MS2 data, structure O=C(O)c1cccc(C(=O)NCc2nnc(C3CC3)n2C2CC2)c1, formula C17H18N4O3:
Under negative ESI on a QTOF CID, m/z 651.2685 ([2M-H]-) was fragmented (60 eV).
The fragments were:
over 30% at m/z 241.109 [C13H13N4O-].
5 to 30% at m/z 120.045 [C7H6NO-]	160.077	281.140 [C16H17N4O-]	325.131 [C17H17N4O3-].
up to 5% at m/z 81.045	138.067.
